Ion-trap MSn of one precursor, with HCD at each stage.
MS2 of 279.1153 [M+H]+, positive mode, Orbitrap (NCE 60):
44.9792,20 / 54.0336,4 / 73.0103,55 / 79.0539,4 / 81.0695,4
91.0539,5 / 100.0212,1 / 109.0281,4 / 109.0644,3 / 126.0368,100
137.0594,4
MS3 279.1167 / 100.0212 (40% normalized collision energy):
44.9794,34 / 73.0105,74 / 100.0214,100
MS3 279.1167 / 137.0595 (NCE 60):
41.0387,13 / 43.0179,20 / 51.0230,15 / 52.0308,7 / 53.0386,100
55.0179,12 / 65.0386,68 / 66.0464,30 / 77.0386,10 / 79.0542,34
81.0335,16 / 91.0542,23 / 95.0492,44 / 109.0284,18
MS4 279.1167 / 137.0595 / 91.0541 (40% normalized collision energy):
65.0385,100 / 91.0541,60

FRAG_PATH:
C14H19N2O2S+, minus C10H13NO2 gives C4H6NS+
C14H19N2O2S+, minus C6H10N2S gives C8H9O2+, minus CH2O2 gives C7H7+
{"formula": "C14H18N2O2S", "smiles": "Cc1csc(C(C)NC(=O)c2occc2C(C)C)n1"}
